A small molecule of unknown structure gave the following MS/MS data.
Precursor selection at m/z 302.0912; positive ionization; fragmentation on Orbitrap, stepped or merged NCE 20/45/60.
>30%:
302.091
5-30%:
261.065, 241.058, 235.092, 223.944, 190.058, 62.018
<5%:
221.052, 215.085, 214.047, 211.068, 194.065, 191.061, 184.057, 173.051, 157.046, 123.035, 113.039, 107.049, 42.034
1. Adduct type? [M+H]+
2. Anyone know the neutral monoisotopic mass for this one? 301.0838
3. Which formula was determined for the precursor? C13H12F4N3O+
4. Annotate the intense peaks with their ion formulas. 235.092 C12H11F2N3+, 123.035 C6H4FN2+, 107.049 C7H7O+
5. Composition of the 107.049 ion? C7H7O+
6. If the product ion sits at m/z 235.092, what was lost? CHF2O
7. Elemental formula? C13H11F4N3O
8. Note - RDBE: 8
9. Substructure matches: aniline nitrogen, benzene ring, pyrimidine
10. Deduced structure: c1cc(OC(F)F)ccc1Nc1cc(C(F)F)nc(C)n1
